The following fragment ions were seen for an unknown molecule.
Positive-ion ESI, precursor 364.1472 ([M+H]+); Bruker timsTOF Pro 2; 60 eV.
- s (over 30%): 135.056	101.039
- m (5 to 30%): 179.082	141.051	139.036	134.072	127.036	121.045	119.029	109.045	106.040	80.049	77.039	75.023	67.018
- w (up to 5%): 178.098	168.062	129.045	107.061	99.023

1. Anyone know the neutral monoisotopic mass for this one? 363.1394
2. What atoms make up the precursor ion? C18H20F2N3O3+
3. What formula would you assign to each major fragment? 141.051 C8H7F2+; 139.036 C8H5F2+; 134.072 C7H8N3+; 127.036 C7H5F2+; 121.045 C8H6F+; 119.029 C8H4F+; 109.045 C7H6F+; 77.039 C6H5+
4. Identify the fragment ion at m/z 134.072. C7H8N3+
5. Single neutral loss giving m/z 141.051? C10H13N3O3
6. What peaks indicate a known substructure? 109.045 = fluorobenzyl; 77.039 = phenyl
7. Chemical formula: C18H19F2N3O3
8. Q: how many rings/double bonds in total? 10
9. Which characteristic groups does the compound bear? amide, benzene ring, pyrazole, aryl fluoride
10. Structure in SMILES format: CC1Cc2c(C(=O)NC3(c4c(F)cccc4F)COC3)n[nH]c2C(C)O1
